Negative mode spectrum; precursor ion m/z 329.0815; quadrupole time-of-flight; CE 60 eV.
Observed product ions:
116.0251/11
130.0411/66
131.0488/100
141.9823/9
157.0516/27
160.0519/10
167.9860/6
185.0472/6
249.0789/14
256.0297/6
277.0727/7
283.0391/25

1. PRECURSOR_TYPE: [M-H]-
2. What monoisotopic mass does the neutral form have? 330.0884
3. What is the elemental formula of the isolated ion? C16H14ClN4O2-
4. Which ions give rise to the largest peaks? 283.0391 C14H8ClN4O-, 249.0789 C14H9N4O-, 157.0516 C8H5N4-, 130.0411 C7H4N3-, 116.0251 C6H2N3-
5. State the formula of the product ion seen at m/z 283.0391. C14H8ClN4O-
6. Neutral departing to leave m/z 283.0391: C2H6O
7. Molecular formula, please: C16H15ClN4O2
8. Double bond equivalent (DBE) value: 11
9. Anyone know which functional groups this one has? amide; methoxy; benzene ring; pyridine; imidazole; aryl chloride
10. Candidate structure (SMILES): COc1ccc(Cl)cc1N(C)C(=O)c1cnc2[nH]c(C)nc2c1
